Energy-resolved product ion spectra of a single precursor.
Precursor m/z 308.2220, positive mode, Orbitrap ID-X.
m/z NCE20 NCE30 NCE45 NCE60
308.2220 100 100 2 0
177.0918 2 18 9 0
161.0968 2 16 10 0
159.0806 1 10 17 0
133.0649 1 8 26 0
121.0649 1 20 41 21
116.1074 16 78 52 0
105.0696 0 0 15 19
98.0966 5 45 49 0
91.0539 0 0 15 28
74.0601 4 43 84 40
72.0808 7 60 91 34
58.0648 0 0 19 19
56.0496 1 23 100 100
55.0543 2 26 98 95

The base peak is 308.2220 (C18H30NO3+) when the collision energy is low and 56.0496 (C3H6N+) when it is high.
ADDUCT: [M+H]+
FRAGMENTS: 177.0918 C11H13O2+, 161.0968 C11H13O+, 159.0806 C11H11O+, 133.0649 C9H9O+, 121.0649 C8H9O+, 116.1074 C6H14NO+, 105.0696 C8H9+, 98.0966 C6H12N+
FORMULA: C18H29NO3
NAME: Levobetaxolol
SMILES: C(COCC1CC1)c1ccc(OCC(O)CNC(C)C)cc1
